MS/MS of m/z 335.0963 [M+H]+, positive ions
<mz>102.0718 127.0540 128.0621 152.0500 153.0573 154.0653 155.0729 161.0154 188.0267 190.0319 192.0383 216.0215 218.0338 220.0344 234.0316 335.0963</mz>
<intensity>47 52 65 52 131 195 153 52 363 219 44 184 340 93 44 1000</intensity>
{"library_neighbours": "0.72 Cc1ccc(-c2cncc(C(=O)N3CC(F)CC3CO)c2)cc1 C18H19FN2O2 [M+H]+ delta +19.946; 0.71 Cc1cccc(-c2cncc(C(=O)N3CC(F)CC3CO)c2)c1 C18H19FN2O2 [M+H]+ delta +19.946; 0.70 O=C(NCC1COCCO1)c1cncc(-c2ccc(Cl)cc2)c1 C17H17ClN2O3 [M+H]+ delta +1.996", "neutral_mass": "334.0884", "candidate_formulas": "C9H18Cl2F2N6O (+0.9 ppm), C17H16ClFN2O2 (+1.8 ppm), C14H14N4O6 (-6.9 ppm), C14H16F2O7 (+7.8 ppm), C7H20Cl2N8OS (+9.7 ppm); 89 CHNOPSFCl formulas within 10 ppm", "formula": "C17H16ClFN2O2", "groups": "amide, alcohol, benzene ring, pyridine, pyrrolidine, aryl chloride", "smiles": "O=C(c1cncc(-c2ccc(Cl)cc2)c1)N1CC(F)CC1CO", "name": "[(2S,4S)-1-[5-(4-chlorophenyl)pyridine-3-carbonyl]-4-fluoropyrrolidin-2-yl]methanol", "instrument": "Bruker timsTOF Pro 2", "collision_energy": "stepped 20/40/60 eV", "ccs": "183.1"}
